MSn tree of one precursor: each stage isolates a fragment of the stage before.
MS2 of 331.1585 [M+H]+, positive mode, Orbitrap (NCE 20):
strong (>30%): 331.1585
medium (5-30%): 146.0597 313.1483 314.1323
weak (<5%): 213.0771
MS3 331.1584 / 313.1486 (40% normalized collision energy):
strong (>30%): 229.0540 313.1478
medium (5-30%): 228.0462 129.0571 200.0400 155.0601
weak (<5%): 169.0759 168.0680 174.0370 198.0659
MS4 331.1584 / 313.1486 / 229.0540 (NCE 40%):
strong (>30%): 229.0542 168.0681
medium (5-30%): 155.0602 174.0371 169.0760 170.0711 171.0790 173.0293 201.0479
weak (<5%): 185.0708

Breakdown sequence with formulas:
C17H23N4OS+, minus H2O gives C17H21N4S+, minus C6H12 gives C11H9N4S+
FORMULA: C17H22N4OS
SMILES: CCCCCCSc1nnc2c(n1)OC(C)Nc1ccccc1-2
